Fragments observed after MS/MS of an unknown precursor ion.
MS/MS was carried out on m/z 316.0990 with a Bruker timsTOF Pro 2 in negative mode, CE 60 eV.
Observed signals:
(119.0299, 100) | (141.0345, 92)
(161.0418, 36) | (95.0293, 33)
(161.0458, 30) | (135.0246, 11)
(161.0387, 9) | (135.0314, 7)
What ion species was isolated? [M-H]-. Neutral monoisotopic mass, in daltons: 317.1063. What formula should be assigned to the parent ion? C17H15FNO4-. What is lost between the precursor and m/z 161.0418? C7H9NO3. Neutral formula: C17H16FNO4. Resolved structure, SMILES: CC1(C(=O)O)CCN(C(=O)c2ccc(-c3ccc(F)cc3)o2)C1.
